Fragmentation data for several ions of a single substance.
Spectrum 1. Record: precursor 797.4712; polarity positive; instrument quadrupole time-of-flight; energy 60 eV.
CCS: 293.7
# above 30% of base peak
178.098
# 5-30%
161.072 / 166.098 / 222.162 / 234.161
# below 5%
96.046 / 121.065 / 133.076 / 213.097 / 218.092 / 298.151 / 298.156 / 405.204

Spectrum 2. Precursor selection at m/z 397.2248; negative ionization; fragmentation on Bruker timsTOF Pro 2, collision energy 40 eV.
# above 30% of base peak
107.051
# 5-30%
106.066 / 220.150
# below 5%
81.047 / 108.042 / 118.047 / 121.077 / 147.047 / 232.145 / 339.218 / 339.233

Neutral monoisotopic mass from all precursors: 398.2320 from 797.4712 as [2M+H]+; 398.2321 from 397.2248 as [M-H]-.
Question: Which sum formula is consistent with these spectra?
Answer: C22H30N4O3
Question: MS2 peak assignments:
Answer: from the [M-H]- precursor, 339.218 C20H27N4O-; 232.145 C13H18N3O-; 121.077 C7H9N2-; 107.051 C7H7O-; 106.066 C7H8N-
Question: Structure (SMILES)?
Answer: Cc1ccccc1OCC(=O)NCC1CC(=O)N(C(C)(C)C)C1c1cnn(C)c1
